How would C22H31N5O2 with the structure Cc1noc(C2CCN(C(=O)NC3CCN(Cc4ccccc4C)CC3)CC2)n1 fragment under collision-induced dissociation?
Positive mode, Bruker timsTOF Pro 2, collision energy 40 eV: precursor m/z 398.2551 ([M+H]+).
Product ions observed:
# mz,abundance
77.039,2.0
105.070,100.0
168.114,2.9
231.150,21.0
